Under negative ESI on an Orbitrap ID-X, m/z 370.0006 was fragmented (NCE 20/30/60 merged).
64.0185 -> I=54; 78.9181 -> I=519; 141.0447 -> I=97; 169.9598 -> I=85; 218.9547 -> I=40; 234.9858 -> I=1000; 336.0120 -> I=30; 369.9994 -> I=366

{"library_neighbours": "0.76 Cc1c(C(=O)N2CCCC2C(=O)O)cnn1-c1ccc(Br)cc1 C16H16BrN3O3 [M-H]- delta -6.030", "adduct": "[M-H]-", "formula": "C17H14BrN3S", "fragments": "234.9858 C10H8BrN2-; 218.9547 C9H4BrN2-; 78.9181 Br-; 64.0185 C4H2N-", "groups": "aniline nitrogen, benzene ring, pyrazole, aryl bromide", "smiles": "Cc1c(C(=S)Nc2ccccc2)cnn1-c1ccc(Br)cc1"}
